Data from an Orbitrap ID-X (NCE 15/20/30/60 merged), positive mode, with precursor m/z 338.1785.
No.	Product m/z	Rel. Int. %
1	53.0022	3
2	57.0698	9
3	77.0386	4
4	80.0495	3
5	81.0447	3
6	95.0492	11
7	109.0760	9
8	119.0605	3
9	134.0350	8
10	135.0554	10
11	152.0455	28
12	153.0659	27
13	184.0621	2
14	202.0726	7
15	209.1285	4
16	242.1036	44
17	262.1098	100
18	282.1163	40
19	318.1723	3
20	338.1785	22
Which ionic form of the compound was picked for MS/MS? [M+H]+
So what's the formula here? C16H21F2N5O
Write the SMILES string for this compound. Cc1[nH]nc(C(F)F)c1NC(=O)c1cc(C2CC2)n(C(C)(C)C)n1
